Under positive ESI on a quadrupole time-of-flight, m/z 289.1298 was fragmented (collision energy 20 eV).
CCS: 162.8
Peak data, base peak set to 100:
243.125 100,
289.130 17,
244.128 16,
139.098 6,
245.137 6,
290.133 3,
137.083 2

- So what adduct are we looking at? [M+H]+
- Neutral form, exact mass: 288.1222
- Candidate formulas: C14H16N4O3 (+1.0 ppm), C9H17ClN8O (+4.0 ppm), C8H17N8O2P (+4.6 ppm), C14H19ClF2N2 (+7.1 ppm), C12H13FN8 (-7.6 ppm); 29 CHNOPSFCl formulas within 10 ppm
- Write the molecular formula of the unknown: C14H16N4O3
- For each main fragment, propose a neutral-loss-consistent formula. 243.125 C13H15N4O+, 139.098 C6H11N4+
- Please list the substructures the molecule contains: carboxylic acid; tertiary amine; benzene ring
- Any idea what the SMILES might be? Cc1n[nH]c(CN2CCOc3ccccc3C2C(=O)O)n1
